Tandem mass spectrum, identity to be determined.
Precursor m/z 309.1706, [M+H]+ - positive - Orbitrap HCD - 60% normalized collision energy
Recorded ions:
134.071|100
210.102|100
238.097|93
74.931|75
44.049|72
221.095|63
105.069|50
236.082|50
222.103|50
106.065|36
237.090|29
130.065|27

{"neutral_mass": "308.1637", "precursor_ion": "C18H21N4O+", "fragments": "238.097 C14H12N3O+, 221.095 C14H11N3+, 210.102 C13H12N3+, 105.069 C8H9+, 44.049 C2H6N+", "formula": "C18H20N4O", "rdbe": "11", "groups": "tertiary amine; aniline nitrogen; nitrile; benzene ring; pyridine", "smiles": "CCOc1ccccc1-c1c(C#N)c(N)nc2c1CN(C)CC2"}
